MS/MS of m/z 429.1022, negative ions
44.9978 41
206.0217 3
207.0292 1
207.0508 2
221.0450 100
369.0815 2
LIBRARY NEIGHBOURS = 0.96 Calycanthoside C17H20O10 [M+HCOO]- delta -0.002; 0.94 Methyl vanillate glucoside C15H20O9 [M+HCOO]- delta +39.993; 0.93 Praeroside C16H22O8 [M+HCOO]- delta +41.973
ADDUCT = [M+HCOO]-
FORMULA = C17H20O10
CLASS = Coumarins and derivatives / Coumarin glycosides
GROUPS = alcohol, methoxy, glycoside, benzene ring
SMILES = c1(OC)c(OC)cc2ccc(=O)oc2c1OC1OC(CO)C(O)C(O)C1O
NAME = 6,7-dimethoxy-8-[(2S,3R,4S,5S,6R)-3,4,5-trihydroxy-6-(hydroxymethyl)oxan-2-yl]oxychromen-2-one
REPORTED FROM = Salsola laricifolia
INSTRUMENT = Orbitrap ID-X
COLLISION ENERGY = NCE 20%
